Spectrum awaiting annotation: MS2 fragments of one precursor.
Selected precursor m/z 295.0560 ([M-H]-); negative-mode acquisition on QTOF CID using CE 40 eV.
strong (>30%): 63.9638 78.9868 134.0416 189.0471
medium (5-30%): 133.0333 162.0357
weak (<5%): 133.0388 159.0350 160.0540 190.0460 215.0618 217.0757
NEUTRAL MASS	296.0631
PRECURSOR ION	C13H12FN2O3S-
FORMULA	C13H13FN2O3S
SMILES	CS(=O)(=O)C1CN(C(=O)c2cc3c(F)cccc3[nH]2)C1
NAME	4-fluoro-2-(3-methanesulfonylazetidine-1-carbonyl)-1H-indole
